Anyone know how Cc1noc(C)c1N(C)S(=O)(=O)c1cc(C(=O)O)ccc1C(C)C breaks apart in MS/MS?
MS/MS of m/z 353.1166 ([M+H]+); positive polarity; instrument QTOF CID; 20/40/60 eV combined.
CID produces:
strong: m/z 91.055	107.049	125.071	126.079	135.036	191.017	192.024	209.027	227.038
medium: m/z 77.039	131.050	137.042	147.027	211.043	335.106	353.117
